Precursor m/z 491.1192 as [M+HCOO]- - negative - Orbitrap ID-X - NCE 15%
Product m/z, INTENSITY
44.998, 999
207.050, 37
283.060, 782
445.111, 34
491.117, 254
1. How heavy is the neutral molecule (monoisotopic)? 446.1213
2. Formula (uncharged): C22H22O10
3. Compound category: Isoflavonoids / Furanoisoflavonoids
4. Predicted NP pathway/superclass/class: Shikimates and Phenylpropanoids; Isoflavonoids; Pterocarpan
5. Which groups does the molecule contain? alcohol, glycoside, benzene ring
6. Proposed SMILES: OCC1OC(Oc2ccc3c(c2)OCC2c4cc5c(cc4OC32)OCO5)C(O)C(O)C1O
7. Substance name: Trifolirhizin
8. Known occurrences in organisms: Sophora flavescens, Trifolium pratense, Styphnolobium japonicum, Sophora alopecuroides, among others
